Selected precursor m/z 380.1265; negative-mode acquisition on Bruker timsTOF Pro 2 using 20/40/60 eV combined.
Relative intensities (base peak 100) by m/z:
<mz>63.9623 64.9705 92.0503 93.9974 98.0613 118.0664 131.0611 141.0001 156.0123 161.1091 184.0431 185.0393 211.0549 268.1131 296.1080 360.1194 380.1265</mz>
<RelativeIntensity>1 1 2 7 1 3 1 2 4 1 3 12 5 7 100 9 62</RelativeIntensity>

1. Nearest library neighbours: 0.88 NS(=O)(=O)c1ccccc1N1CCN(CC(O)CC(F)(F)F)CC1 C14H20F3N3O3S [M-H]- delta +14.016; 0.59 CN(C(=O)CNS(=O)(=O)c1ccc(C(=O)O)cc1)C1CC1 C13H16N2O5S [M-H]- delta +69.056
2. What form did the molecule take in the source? [M-H]-
3. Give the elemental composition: C15H22F3N3O3S
4. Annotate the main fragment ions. 360.1194 C15H20F2N3O3S-, 296.1080 C13H18N3O3S-, 211.0549 C9H11N2O2S-, 185.0393 C7H9N2O2S-, 93.9974 CH4NO2S-
5. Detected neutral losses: FH (hydrogen fluoride) to 360.1194
6. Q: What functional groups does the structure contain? alcohol; tertiary amine; aniline nitrogen; sulfonamide; benzene ring; piperazine; trifluoromethyl
7. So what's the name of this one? N-methyl-2-[4-(4,4,4-trifluoro-2-hydroxybutyl)piperazin-1-yl]benzene-1-sulfonamide
8. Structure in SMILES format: C(O)(CN1CCN(c2ccccc2S(=O)(=O)NC)CC1)CC(F)(F)F
